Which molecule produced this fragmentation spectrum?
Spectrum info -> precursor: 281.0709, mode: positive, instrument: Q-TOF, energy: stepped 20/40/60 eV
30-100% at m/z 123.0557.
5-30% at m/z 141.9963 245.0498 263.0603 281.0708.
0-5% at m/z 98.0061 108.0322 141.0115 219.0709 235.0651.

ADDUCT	[M+H]+
NEUTRAL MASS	280.0630
PRECURSOR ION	C11H13N4O3S+
FRAGMENTS	263.0603 C11H11N4O2S+; 245.0498 C11H9N4OS+; 141.9963 C5H4NO2S+; 141.0115 C5H5N2OS+; 123.0557 C6H7N2O+
FORMULA	C11H12N4O3S
GROUPS	carboxylic acid, amide, pyrazole, thiazole
SMILES	CCc1cc(C(=O)NCc2nc(C(=O)O)cs2)n[nH]1
